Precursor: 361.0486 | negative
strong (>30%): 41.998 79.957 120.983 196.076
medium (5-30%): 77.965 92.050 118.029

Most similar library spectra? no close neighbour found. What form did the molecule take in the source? [M-H]-. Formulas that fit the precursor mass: C10H12F5N4O3P (-2.3 ppm), C16H14N2O6S (-3.8 ppm), C19H16ClFO2S (+4.2 ppm), C18H16FO3PS (+4.7 ppm); 79 CHNOPSFCl formulas within 5 ppm. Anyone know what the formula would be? C16H14N2O6S. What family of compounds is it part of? Benzenoids > Benzene and substituted derivatives > Anilides. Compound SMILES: CC(=O)NS(=O)(=O)c1ccc(NC(=O)c2ccccc2C(=O)O)cc1. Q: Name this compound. Phthalylsulfacetamide. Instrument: Orbitrap ID-X. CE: NCE 60.
